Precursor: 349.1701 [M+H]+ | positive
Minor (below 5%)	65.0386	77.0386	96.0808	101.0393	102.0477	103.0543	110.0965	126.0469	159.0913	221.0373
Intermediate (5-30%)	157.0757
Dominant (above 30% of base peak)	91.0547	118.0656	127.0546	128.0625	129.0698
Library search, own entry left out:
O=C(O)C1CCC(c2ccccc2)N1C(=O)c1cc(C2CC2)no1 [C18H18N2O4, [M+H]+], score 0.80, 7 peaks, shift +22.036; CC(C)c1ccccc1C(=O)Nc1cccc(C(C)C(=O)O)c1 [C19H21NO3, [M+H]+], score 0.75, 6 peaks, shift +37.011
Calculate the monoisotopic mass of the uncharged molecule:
348.1620
Write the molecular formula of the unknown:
C17H24N4O2S
Fragment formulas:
157.0757 C10H9N2+; 96.0808 C6H10N+; 91.0547 C7H7+; 77.0386 C6H5+
Substructure-indicative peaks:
77.0386 = phenyl
Number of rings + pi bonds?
8
Assigned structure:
Cc1ccc(-n2cc(S(=O)(=O)N3CCCC(C(C)N)C3)cn2)cc1
Instrument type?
Bruker timsTOF Pro 2
Collision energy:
60 eV
CCS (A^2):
190.6
